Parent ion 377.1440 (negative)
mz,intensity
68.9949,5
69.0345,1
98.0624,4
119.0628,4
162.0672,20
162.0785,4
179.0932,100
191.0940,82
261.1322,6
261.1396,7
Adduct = [M+HCOO]-
Neutral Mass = 332.1460
Candidate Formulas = C14H19F3N4O2 (-0.6 ppm), C13H24ClF3N2O2 (-6.2 ppm), C14H28ClF2O2P (-7.7 ppm); 50 CHNOPSFCl formulas within 10 ppm
Formula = C14H19F3N4O2
Fragments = 191.0940 C9H11N4O-; 179.0932 C8H11N4O-; 162.0672 C8H8N3O-; 98.0624 C5H8NO-; 68.9949 CF3-
Smiles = O=C(NC1CCc2[nH]ncc2C1)N1CCC(O)(C(F)(F)F)CC1
Name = 4-hydroxy-N-(4,5,6,7-tetrahydro-1H-indazol-5-yl)-4-(trifluoromethyl)piperidine-1-carboxamide
Instrument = Bruker timsTOF Pro 2
Collision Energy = 40 eV
Ccs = 185.8
